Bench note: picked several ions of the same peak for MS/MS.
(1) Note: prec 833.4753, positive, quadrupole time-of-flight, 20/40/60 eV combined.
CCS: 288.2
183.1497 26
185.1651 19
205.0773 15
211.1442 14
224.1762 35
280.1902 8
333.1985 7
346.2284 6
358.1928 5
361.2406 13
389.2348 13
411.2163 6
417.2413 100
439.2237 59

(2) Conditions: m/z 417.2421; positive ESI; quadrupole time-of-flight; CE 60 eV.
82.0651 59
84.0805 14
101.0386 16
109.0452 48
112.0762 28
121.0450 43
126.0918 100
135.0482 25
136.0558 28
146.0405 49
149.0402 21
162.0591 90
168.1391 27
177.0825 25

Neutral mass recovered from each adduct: 416.2340 from 833.4753 as [2M+H]+; 416.2348 from 417.2421 as [M+H]+.
{"formula": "C21H29FN6O2", "fragments": "from the [M+H]+ precursor, 146.0405 C9H5FN+; 126.0918 C7H12NO+; 121.0450 C8H6F+; 109.0452 C7H6F+; 82.0651 C5H8N+", "smiles": "Cc1nnnn1C(Cc1ccc(F)cc1)C(=O)N1CCC(C(=O)N(C)C(C)C)CC1"}
